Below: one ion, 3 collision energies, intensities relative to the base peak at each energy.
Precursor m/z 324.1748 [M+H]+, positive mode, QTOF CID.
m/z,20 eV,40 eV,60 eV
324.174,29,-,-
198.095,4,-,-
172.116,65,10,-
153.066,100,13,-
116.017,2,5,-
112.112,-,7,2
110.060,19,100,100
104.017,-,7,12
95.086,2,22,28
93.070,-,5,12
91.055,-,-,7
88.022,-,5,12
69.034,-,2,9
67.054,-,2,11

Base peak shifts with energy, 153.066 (C7H9N2O2+) first, then 110.060 (C6H8NO+) at the top of the ramp.
Fragments	172.116 C9H18NS+; 153.066 C7H9N2O2+; 110.060 C6H8NO+; 104.017 C3H6NOS+; 95.086 C7H11+; 93.070 C7H9+; 88.022 C3H6NS+; 67.054 C5H7+
Formula	C16H25N3O2S
Smiles	Cc1nc(CNC(=O)N2CCSC3(CCCCC3)C2)oc1C
Name	N-[(4,5-dimethyl-1,3-oxazol-2-yl)methyl]-1-thia-4-azaspiro[5.5]undecane-4-carboxamide
